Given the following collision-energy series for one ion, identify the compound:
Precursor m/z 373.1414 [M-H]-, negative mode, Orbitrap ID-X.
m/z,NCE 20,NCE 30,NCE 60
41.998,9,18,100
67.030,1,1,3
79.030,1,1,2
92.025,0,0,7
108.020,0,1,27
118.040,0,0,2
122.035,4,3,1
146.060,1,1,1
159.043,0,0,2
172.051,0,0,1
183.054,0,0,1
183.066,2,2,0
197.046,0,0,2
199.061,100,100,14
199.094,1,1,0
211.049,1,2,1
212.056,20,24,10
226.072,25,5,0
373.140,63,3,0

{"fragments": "226.072 C11H8N5O-, 212.056 C10H6N5O-, 41.998 CNO-", "formula": "C20H18N6O2", "class": "Anilides", "smiles": "Cc1ccc(C)c(NC(=O)Cn2cnc(-c3noc(-c4ccncc4)n3)c2)c1"}
